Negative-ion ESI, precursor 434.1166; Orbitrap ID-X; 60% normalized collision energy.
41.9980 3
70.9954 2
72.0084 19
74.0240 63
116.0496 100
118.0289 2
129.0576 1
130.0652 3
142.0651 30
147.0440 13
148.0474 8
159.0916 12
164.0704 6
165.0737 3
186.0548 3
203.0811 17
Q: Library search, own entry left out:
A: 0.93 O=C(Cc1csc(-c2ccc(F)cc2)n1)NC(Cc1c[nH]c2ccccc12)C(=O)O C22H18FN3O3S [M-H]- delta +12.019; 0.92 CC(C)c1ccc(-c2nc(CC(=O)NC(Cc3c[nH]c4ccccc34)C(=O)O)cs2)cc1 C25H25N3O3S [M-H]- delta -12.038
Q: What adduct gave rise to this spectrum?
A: [M-H]-
Q: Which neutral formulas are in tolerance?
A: C26H17F4NO (-1.7 ppm), C19H14F5N7 (+1.8 ppm), C23H21N3O4S (-3.2 ppm), C14H20F6N5O2P (-4.6 ppm); 115 CHNOPSFCl formulas within 5 ppm
Q: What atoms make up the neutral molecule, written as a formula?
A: C23H21N3O4S
Q: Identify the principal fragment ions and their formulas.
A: 116.0496 C8H6N-, 74.0240 C2H4NO2-, 72.0084 C2H2NO2-
Q: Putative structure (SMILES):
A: O=C(O)C(Cc1c[nH]c2ccccc12)NC(=O)Cc1csc(-c2ccc(OC)cc2)n1
